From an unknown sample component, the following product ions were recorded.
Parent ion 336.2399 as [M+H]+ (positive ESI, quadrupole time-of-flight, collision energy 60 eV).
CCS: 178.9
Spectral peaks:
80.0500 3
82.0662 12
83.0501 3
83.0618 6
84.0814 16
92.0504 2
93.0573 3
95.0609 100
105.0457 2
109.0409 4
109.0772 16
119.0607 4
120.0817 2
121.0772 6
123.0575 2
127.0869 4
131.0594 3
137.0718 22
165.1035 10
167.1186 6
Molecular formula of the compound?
C17H29N5O2
Output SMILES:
CCNC(=O)N1CCC(NC2CCCOC2c2cnn(C)c2)CC1
